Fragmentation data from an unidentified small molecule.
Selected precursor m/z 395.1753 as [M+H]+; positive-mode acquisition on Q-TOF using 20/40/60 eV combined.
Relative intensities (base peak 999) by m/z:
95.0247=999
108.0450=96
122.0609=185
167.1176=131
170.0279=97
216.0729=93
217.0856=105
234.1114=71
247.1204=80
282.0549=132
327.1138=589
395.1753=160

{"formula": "C18H26N4O4S", "smiles": "CN(C)C(=O)C1CCS(=O)(=O)C12CN(C(=O)c1ccnn1C1CCCC1)C2"}
